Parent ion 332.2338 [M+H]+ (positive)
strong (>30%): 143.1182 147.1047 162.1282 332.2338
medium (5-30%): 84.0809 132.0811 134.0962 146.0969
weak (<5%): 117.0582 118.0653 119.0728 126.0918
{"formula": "C19H29N3O2", "diagnostic_ions": "84.0809 = tetrahydropyridinium (piperidine type)", "smiles": "CCc1ccc(CC)c(NCC(=O)N2CCCC(NC(C)=O)C2)c1", "instrument": "Bruker timsTOF Pro 2", "collision_energy": "20/40/60 eV combined", "ccs": "183.8"}
